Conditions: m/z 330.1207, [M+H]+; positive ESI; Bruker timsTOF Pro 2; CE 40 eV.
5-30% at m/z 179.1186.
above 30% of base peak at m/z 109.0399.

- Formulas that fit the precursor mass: C8H12F5N9 (-0.5 ppm), C11H22F2N3O2PS (-1.3 ppm), C13H17F2N5OS (+3.8 ppm), C9H17F2N5O6 (-3.8 ppm), C12H21F2NO5S (+7.8 ppm); 54 CHNOPSFCl formulas within 10 ppm
- Formula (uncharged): C13H17F2N5OS
- Which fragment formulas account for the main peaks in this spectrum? 179.1186 C10H15N2O+; 109.0399 C5H5N2O+
- How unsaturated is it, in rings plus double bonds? 7
- Tentative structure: CCC(CC)n1nc(C(=O)Nc2nnc(C(F)F)s2)cc1C
